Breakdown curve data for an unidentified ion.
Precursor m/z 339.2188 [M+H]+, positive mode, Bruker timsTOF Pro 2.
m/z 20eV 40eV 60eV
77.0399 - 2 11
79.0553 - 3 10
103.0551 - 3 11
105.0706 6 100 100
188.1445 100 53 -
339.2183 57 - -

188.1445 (C13H18N+) rules the low-energy spectrum, and 105.0706 (C8H9+) rules the high-energy one.
Fragments	188.1445 C13H18N+, 105.0706 C8H9+, 103.0551 C8H7+, 77.0399 C6H5+
Formula	C20H26N4O
Smiles	Cc1cccc(CN2CCCCC2C(=O)NCc2ccnc(C)n2)c1
